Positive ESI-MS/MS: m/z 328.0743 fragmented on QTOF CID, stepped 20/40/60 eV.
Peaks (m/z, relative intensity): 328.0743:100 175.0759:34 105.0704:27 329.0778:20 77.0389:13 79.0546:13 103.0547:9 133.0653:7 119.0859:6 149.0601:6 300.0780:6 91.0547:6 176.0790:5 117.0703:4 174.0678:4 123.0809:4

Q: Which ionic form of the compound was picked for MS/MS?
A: [M+H]+
Q: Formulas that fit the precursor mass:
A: C9H7F6N7 (+1.0 ppm), C18H14ClNO3 (+2.5 ppm), C14H12F3N3OS (+5.2 ppm), C13H14FN3O4S (-5.8 ppm); 79 CHNOPSFCl formulas within 10 ppm
Q: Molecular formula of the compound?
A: C18H14ClNO3
Q: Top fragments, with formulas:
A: 300.0780 C17H15ClNO2+, 175.0759 C11H11O2+, 133.0653 C9H9O+, 117.0703 C9H9+, 79.0546 C6H7+, 77.0389 C6H5+
Q: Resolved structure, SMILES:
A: c12oc(C(=O)Nc3ccc(Cl)cc3)cc(=O)c1ccc(C)c2C
Q: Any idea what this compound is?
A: N-(4-chlorophenyl)-7,8-dimethyl-4-oxo-4H-chromene-2-carboxamide
